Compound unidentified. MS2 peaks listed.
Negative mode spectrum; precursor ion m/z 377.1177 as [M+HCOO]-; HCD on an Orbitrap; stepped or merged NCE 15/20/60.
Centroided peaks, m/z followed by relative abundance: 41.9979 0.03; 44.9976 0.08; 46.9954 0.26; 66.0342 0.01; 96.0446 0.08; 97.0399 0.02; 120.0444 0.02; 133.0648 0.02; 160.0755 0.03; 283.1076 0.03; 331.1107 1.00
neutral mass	332.1195
precursor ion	C18H21N2O5S-
fragments	331.1107 C17H19N2O3S-; 46.9954 CH3S-; 41.9979 CNO-
neutral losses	CH2O2 (formic acid from the adduct) to 331.1107
diagnostic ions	41.9979 = cyanate
formula	C17H20N2O3S
rdbe	9
groups	amide; thioether; benzene ring; furan
smiles	CSCCC(NC(=O)c1ccccc1)C(=O)NCc1ccco1
